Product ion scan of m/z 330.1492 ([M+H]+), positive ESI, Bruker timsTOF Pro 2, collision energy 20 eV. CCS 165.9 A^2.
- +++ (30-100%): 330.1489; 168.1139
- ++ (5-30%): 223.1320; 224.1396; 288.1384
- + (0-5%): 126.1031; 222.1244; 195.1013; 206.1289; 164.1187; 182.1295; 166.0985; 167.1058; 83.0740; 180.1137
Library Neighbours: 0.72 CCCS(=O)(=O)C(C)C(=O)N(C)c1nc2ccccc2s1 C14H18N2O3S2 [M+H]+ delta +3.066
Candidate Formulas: C10H22F2N5O3P (-2.8 ppm), C14H23N3O4S (+3.0 ppm), C12H25FNO6P (+4.8 ppm), C11H27N3O4S2 (-7.2 ppm); 48 CHNOPSFCl formulas within 10 ppm
Formula: C14H23N3O4S
Precursor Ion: C14H24N3O4S+
Name: 1-[3-(5-methyl-1,2,4-oxadiazol-3-yl)piperidin-1-yl]-2-(propane-2-sulfonyl)propan-1-one
Smiles: Cc1nc(C2CCCN(C(=O)C(C)S(=O)(=O)C(C)C)C2)no1
